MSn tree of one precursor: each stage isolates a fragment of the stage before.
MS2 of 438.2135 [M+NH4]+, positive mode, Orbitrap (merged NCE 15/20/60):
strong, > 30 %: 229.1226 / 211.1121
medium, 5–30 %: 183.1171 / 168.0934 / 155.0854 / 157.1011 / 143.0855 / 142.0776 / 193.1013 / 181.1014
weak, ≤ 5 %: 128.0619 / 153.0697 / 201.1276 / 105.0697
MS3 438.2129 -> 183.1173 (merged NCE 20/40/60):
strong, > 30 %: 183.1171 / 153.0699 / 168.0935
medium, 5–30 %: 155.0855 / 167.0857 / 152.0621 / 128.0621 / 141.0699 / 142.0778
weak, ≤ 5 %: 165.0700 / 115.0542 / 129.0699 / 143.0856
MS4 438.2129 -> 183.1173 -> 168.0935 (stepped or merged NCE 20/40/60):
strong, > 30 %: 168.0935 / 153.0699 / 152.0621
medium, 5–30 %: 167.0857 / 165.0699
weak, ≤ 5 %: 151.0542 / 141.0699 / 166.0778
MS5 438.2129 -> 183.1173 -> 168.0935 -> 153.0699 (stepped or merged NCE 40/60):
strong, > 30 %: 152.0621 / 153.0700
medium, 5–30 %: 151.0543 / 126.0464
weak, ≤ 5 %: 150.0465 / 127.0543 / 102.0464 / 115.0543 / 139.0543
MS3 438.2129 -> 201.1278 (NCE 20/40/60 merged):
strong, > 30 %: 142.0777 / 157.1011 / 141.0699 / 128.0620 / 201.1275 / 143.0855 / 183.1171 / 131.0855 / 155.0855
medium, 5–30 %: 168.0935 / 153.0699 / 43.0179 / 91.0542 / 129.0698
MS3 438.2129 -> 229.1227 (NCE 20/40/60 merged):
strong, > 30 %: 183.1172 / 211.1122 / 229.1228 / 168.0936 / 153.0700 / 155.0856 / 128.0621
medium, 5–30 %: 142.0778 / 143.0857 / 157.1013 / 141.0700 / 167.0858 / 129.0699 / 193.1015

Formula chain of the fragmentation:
C22H32NO8+ -(C8H17NO8)-> C14H15+ -(CH3)-> C13H12+ -(CH3)-> C12H9+
C22H32NO8+ -(C8H15NO7)-> C14H17O+
C22H32NO8+ -(C7H15NO6)-> C15H17O2+
{"formula": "C22H28O8", "smiles": "O=C(C)OC1CC=C(C)CC(OC(=O)C(=CCO)CO)C2C(=C)C(=O)OC2C=C1C"}
